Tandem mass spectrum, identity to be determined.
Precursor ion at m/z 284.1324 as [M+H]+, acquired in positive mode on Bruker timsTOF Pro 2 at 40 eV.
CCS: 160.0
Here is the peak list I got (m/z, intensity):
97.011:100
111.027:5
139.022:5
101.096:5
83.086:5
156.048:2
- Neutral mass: 283.1242
- Precursor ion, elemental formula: C14H22NO3S+
- Give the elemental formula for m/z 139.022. C7H7OS+
- Formula: C14H21NO3S
- SMILES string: CC(C)(NC(=O)CCc1cccs1)C(C)(C)C(=O)O
